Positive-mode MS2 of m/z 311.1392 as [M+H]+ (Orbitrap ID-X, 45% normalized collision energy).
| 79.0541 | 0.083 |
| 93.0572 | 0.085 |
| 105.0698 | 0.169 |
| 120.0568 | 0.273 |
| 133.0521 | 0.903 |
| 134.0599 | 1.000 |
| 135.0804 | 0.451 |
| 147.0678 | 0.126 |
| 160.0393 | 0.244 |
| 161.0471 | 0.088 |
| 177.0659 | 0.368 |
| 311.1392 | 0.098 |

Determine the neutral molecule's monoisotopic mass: 310.1317. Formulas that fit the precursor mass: C10H20ClFN6O2 (-0.3 ppm), C18H18N2O3 (+0.6 ppm), C11H18N8OS (-1.6 ppm), C12H24Cl2N4O (-2.6 ppm), C10H22N4O5S (+2.7 ppm); 21 CHNOPSFCl formulas within 5 ppm. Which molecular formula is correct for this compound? C18H18N2O3. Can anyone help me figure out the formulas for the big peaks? 135.0804 C9H11O+; 134.0599 C8H8NO+; 133.0521 C8H7NO+. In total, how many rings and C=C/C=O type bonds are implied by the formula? 11. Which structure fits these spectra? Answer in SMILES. COc1ccc(CCNC(=O)c2cc3nc(C)ccc3o2)cc1.
